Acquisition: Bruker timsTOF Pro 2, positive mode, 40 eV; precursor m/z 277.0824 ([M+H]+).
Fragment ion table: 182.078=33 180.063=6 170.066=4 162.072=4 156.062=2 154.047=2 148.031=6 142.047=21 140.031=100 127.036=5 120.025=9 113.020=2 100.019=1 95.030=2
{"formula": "C11H14F2N2O2S", "name": "N-[1-(2,6-difluorophenyl)pyrrolidin-3-yl]methanesulfonamide", "smiles": "CS(=O)(=O)NC1CCN(c2c(F)cccc2F)C1"}
